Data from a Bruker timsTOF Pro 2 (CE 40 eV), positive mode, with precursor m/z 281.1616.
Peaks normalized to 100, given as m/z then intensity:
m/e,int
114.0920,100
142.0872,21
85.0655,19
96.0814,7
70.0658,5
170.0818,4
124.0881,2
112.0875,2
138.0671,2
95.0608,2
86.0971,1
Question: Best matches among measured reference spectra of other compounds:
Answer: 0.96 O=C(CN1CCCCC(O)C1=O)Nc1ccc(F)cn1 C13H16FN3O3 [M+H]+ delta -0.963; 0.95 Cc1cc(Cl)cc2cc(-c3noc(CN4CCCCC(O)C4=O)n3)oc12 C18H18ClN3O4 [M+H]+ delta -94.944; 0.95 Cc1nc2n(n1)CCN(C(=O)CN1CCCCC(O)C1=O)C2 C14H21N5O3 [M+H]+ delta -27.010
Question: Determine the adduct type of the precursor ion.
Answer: [M+H]+
Question: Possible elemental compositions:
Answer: C13H20N4O3 (+2.8 ppm), C12H25ClN2O3 (-3.7 ppm), C12H24O7 (+7.6 ppm); 12 CHNOPSFCl formulas within 10 ppm
Question: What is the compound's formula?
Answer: C13H20N4O3
Question: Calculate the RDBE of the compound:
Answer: 6
Question: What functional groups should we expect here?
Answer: amide; lactam; alcohol; pyrazole
Question: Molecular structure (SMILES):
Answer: Cc1c(NC(=O)CN2CCCCC(O)C2=O)cnn1C
